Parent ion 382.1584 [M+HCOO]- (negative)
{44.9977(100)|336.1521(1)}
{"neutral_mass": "337.1602", "candidate_formulas": "C17H21F2N3O2 (0.0 ppm), C22H24ClN (+1.4 ppm), C10H21F2N9S (-2.0 ppm), C12H19N9O3 (-2.6 ppm); 21 CHNOPSFCl formulas within 5 ppm", "formula": "C17H21F2N3O2", "smiles": "CC(NC(=O)NCc1nc(C(C)(C)C)co1)c1cccc(F)c1F", "instrument": "Orbitrap ID-X", "collision_energy": "NCE 20"}
